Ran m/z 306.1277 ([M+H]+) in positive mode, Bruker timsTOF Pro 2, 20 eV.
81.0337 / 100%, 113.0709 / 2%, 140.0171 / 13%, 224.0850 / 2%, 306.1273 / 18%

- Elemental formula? C15H19N3O2S
- Predicted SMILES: s1c(C)nc(C)c1C(=O)N1CCN(Cc2ccco2)CC1
